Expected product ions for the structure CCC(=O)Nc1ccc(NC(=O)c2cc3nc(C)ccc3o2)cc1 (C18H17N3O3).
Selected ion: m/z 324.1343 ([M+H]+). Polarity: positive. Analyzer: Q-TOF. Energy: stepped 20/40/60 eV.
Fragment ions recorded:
m/z (Th)	INTENSITY	annotation
324.1346	1.00	C18H18N3O3+
134.0603	0.33	C8H8NO+
160.0404	0.22	C9H6NO2+
107.0606	0.15	C6H7N2+
106.0656	0.10	C7H8N+
104.0497	0.08	C7H6N+
268.1078	0.08	C15H14N3O2+
77.0387	0.08	C6H5+
79.0541	0.08	C6H7+
306.1245	0.07	C18H16N3O2+
133.0526	0.04	C8H7NO+
Collision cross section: 190.0
